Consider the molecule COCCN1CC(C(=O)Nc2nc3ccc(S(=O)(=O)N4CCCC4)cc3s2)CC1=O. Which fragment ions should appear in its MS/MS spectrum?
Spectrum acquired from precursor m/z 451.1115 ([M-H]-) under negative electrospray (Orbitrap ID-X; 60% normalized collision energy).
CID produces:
STRONG, above 30% of base peak: 317.084; 282.038 [C11H12N3O2S2-]; 148.010 [C7H4N2S-]
MEDIUM, 5-30%: 211.972 [C7H4N2O2S2-]; 180.000; 164.005; 150.997; 149.018 [C7H5N2S-]; 147.020; 119.025 [C6H3N2O-]
WEAK, below 5%: 349.074; 320.072; 286.067; 178.992; 57.975 [CNS-]
